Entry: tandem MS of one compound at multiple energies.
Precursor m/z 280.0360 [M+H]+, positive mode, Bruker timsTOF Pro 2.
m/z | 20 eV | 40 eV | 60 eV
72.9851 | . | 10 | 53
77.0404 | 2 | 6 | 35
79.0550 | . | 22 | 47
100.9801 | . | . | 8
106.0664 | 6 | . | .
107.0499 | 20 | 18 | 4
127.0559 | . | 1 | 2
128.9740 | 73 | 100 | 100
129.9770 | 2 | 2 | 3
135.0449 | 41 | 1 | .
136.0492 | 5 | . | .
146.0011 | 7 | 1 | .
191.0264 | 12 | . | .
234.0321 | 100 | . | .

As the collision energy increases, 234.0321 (C12H9ClNO2+) gives way to 128.9740 (C5H2ClO2+) as the dominant ion.
- Propose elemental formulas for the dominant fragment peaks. 234.0321 C12H9ClNO2+; 135.0449 C8H7O2+; 128.9740 C5H2ClO2+; 107.0499 C7H7O+; 79.0550 C6H7+; 77.0404 C6H5+; 72.9851 C3H2Cl+
- What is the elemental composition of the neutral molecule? C13H10ClNO4
- Proposed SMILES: c1ccc(C(NC(=O)c2ccc(Cl)o2)C(=O)O)cc1
